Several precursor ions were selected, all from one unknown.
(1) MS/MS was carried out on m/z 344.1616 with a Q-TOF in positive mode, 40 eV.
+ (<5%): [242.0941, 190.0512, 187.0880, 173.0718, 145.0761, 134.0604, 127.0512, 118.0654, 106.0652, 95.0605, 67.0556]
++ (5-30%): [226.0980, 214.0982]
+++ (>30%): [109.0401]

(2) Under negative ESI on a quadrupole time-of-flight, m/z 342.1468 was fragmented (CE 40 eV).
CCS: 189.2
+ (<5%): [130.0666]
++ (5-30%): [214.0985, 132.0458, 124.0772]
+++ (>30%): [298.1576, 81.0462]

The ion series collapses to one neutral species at 343.1543 from 344.1616 as [M+H]+; 343.1541 from 342.1468 as [M-H]-.
Q: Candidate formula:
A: C18H21N3O4
Q: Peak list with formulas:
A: from the [M-H]- precursor, 298.1576 C17H20N3O2-, 214.0985 C12H12N3O-, 132.0458 C8H6NO-, 124.0772 C7H10NO-, 81.0462 C4H5N2-
Q: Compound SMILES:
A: Cc1cc(C(=O)Nc2cccc(CC(=O)O)c2)n(C2CCOCC2)n1
